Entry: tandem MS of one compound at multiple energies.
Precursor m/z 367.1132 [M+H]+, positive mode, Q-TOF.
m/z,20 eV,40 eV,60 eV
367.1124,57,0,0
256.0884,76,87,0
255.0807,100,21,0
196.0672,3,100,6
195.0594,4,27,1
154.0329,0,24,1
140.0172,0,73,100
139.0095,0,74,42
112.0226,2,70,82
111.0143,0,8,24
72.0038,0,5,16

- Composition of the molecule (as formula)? C17H19FN2O4S
- Name: methyl 2-({2-[(4-fluorophenoxy)methyl]-4-methyl-1,3-thiazol-5-yl}formamido)-2-methylpropanoate
- Structure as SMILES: Cc1nc(COc2ccc(F)cc2)sc1C(=O)NC(C)(C)C(=O)OC
